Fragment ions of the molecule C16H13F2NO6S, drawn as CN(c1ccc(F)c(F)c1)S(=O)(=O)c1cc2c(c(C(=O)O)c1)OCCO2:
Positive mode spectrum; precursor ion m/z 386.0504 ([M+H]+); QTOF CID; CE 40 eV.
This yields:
(143.0548 100)
(179.0345 31)
(142.0470 30) (C7H6F2N+)
(137.0238 4) (C7H5O3+)
(195.0295 4)
(207.0416 3)
(123.0448 2)
